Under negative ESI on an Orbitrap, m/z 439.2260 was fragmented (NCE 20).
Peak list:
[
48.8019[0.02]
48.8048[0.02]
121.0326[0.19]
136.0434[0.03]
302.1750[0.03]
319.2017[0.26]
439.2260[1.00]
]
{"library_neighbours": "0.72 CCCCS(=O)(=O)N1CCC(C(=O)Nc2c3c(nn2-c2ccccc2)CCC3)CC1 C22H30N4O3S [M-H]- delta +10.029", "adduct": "[M-H]-", "candidate_formulas": "C23H37FN2OS2 (+0.3 ppm), C16H37N6O4PS (-0.4 ppm), C22H36N2O5S (-2.8 ppm); 57 CHNOPSFCl formulas within 5 ppm", "formula": "C22H36N2O5S", "class": "Organic acids and derivatives > Carboxylic acids and derivatives > Amino acids, peptides, and analogues", "groups": "carboxylic acid, secondary amine, sulfonamide, benzene ring, piperidine", "name": "tirofiban", "smiles": "CCCCS(=O)(=O)NC(Cc1ccc(OCCCCC2CCNCC2)cc1)C(=O)O"}
